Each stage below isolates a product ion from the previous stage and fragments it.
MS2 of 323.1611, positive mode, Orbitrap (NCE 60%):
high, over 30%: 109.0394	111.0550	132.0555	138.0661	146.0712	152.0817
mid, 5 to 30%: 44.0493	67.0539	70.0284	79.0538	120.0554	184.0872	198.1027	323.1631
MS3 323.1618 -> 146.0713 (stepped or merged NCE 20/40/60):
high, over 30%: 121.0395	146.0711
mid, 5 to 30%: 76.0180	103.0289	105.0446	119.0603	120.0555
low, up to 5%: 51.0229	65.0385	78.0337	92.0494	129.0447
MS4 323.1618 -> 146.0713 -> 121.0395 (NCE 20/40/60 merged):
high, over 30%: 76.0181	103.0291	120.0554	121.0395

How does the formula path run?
C17H19N6O+ -(C9H11N3O)-> C8H8N3+
ADDUCT	[M+H]+
FORMULA	C17H18N6O
SMILES	COc1ccnc(N2CC3CN(c4ccc(C#N)cn4)CC3C2)n1
